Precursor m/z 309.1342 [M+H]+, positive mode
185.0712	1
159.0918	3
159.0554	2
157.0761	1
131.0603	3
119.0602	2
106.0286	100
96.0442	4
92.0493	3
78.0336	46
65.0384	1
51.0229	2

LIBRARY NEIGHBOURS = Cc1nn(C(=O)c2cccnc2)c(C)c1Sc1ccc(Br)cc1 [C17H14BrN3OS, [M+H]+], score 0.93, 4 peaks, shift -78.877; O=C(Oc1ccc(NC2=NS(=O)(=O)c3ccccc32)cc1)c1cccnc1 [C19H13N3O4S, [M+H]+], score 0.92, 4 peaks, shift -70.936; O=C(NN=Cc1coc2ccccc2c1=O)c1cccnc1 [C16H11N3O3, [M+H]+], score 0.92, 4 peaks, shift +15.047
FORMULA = C17H16N4O2
RDBE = 12
SMILES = Cc1c(NC(=O)c2cccnc2)c(=O)n(-c2ccccc2)n1C
NAME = nifenazone
INSTRUMENT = Orbitrap ID-X
COLLISION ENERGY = 60% (normalized)
